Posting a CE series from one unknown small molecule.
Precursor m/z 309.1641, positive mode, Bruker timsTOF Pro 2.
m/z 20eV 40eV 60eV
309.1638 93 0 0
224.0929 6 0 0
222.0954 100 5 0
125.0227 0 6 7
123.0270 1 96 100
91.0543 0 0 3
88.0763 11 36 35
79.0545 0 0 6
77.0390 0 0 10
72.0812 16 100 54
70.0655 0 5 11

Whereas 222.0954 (C12H16NOS+) is the most intense fragment under gentle conditions, 123.0270 (C7H7S+) prevails under harsh ones.
Adduct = [M+H]+
Fragments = 222.0954 C12H16NOS+; 123.0270 C7H7S+; 88.0763 C4H10NO+; 77.0390 C6H5+; 72.0812 C4H10N+; 70.0655 C4H8N+
Formula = C16H24N2O2S
Smiles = CC(C)(CNC(=O)CSc1ccccc1)N1CCOCC1
